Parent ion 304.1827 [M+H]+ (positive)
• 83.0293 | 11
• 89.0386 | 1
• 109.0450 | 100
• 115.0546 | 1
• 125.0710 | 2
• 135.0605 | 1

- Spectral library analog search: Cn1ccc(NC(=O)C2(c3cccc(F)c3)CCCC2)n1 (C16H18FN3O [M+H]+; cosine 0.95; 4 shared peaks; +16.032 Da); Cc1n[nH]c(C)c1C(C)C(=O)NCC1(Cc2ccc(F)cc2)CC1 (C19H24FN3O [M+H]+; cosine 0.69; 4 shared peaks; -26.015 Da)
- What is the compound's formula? C17H22FN3O
- Peak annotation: 109.0450 C7H6F+
- SMILES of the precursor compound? OC(CNC(c1ccc(F)cc1)C1CCC1)Cn1cccn1
- Which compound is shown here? 1-{[cyclobutyl(4-fluorophenyl)methyl]amino}-3-(1H-pyrazol-1-yl)propan-2-ol
- MS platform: Bruker timsTOF Pro 2
- Collision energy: 60 eV
- CCS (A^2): 170.0
